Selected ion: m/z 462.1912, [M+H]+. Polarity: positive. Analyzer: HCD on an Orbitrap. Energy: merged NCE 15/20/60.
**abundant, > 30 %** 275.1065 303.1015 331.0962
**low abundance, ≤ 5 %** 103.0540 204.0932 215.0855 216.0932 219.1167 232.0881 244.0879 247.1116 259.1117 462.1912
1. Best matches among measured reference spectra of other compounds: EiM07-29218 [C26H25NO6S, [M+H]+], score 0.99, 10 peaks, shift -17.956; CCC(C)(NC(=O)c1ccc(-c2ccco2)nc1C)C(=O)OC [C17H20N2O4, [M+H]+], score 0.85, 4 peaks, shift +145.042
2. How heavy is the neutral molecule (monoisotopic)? 461.1838
3. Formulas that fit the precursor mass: C27H27NO6 (+0.2 ppm), C19H31N3O8S (+1.6 ppm), C15H30F2N5O7P (-2.5 ppm), C14H33Cl2N9O2S (-3.4 ppm), C22H28ClF4N3O (-3.9 ppm); 99 CHNOPSFCl formulas within 5 ppm
4. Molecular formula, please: C27H27NO6
5. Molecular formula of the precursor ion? C27H28NO6+
6. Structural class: Organoheterocyclic compounds > Benzofurans
7. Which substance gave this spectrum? EiM07-29288
8. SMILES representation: Cc1oc2cc3oc(=O)c(CC(=O)NC(CC(C)C)C(=O)O)c(C)c3cc2c1-c1ccccc1
